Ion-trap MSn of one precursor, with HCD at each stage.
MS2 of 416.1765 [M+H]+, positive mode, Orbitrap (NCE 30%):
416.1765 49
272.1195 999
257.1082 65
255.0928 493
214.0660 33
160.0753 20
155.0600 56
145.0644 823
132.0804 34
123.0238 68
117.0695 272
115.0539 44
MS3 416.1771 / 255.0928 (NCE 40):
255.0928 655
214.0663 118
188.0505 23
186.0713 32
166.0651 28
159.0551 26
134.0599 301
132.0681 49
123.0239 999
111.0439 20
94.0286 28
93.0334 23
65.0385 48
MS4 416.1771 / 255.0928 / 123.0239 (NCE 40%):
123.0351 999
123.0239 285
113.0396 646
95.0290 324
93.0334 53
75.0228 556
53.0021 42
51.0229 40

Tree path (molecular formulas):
C25H23FN3O2+, minus C10H11NO gives C15H12FN2O+, minus C8H8N2 gives C7H4FO+
1. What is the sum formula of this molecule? C25H22FN3O2
2. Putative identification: 2-fluoro-N-(3-{N-[(2-phenylcyclopropyl)carbonyl]ethanehydrazonoyl}phenyl)benzamide
3. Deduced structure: CC(=NNC(=O)C1CC1c1ccccc1)c1cccc(NC(=O)c2ccccc2F)c1
